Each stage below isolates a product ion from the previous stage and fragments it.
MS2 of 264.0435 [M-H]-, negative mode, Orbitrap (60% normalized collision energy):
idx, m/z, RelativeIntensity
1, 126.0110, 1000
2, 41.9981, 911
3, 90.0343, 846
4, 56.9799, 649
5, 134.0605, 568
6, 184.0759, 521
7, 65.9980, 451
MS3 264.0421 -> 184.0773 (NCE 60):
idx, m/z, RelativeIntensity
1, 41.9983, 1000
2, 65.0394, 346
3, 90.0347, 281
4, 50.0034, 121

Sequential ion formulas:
C13H11ClNO3- -(CHClO2)-> C12H10NO-
1. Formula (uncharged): C13H12ClNO3
2. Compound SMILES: O=C(O)c1ccc(NC(=O)C2CC=CC2)cc1Cl
